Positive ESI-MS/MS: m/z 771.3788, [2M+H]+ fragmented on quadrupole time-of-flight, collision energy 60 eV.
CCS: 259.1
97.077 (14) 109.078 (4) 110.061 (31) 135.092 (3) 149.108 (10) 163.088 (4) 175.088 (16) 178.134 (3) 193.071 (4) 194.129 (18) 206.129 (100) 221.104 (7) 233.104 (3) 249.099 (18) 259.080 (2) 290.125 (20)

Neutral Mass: 385.1862
Formula: C18H23N7O3
Rdbe: 11
Groups: lactam, nitrile, pyrazole, pyrimidine
Smiles: Cc1c(C2C(CNc3c(C#N)c(=O)n(C)c(=O)n3C)CC(=O)N2C)cnn1C
